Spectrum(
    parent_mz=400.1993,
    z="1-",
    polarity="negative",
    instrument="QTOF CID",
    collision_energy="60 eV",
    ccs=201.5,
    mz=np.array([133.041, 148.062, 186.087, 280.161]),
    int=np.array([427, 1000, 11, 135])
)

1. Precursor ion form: [M+HCOO]-
2. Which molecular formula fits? C19H25N5O2
3. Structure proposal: Cc1ccc(CC(C)N(C)c2ncnc3c2ncn3C(CO)CO)cc1
4. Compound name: 2-(6-{methyl[1-(4-methylphenyl)propan-2-yl]amino}-9H-purin-9-yl)propane-1,3-diol
